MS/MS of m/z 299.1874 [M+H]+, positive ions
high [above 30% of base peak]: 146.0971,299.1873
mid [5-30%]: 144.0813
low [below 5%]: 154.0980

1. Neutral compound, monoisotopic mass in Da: 298.1794
2. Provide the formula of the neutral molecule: C17H22N4O
3. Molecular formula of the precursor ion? C17H23N4O+
4. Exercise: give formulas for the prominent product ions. 146.0971 C10H12N+, 144.0813 C10H10N+
5. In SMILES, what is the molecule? Cc1n[nH]c(C)c1CC(=O)NC1CN(C)Cc2ccccc21
6. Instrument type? Bruker timsTOF Pro 2
7. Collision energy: 20 eV
8. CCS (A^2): 172.2
